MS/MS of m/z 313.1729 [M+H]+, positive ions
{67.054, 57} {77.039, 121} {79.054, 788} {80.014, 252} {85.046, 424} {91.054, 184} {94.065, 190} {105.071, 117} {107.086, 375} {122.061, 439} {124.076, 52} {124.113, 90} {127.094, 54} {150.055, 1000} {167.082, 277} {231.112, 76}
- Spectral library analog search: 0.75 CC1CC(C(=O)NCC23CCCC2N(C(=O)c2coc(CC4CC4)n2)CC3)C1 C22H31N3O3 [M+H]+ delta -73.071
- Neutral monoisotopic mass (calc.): 312.1649
- Molecular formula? C16H22F2N2O2
- Which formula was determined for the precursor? C16H23F2N2O2+
- Main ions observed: 167.082 C8H11N2O2+; 150.055 C8H8NO2+; 122.061 C7H8NO+; 107.086 C8H11+; 94.065 C6H8N+; 85.046 C5H6F+; 80.014 C4H2NO+; 79.054 C6H7+
- What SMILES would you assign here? O=C(NCCC1CCC(F)(F)CC1)c1onc2c1CCCC2
- Which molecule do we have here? N-[2-(4,4-difluorocyclohexyl)ethyl]-4,5,6,7-tetrahydro-2,1-benzoxazole-3-carboxamide
- Instrument: Bruker timsTOF Pro 2
- Which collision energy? 40 eV
- CCS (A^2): 178.9
